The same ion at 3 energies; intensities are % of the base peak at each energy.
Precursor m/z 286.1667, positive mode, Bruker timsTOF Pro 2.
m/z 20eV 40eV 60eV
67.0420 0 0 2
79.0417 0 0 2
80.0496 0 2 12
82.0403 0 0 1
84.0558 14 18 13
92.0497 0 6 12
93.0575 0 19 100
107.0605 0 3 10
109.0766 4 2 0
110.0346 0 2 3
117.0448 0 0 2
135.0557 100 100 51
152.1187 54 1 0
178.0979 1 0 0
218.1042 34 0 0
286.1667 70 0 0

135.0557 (C7H7N2O+) is most intense at low collision energy but is overtaken by 93.0575 (C6H7N+) at high collision energy.
adduct: [M+H]+
fragments: 218.1042 C10H12N5O+, 152.1187 C8H14N3+, 135.0557 C7H7N2O+, 107.0605 C6H7N2+, 93.0575 C6H7N+, 92.0497 C6H6N+, 84.0558 C3H6N3+, 80.0496 C5H6N+
formula: C15H19N5O
smiles: O=C(NCc1ccncc1)Nc1ccnn1C1CCCC1
